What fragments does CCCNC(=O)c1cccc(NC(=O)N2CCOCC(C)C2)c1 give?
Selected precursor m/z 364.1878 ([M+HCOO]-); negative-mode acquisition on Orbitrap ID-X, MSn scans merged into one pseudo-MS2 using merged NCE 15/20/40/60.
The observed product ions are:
m/z        Rel. Int.
---------------------
41.998     23
44.998     11
57.034     9
84.082     15
92.051     40
114.093    2
118.030    13
177.103    3
203.083    100
318.182    88
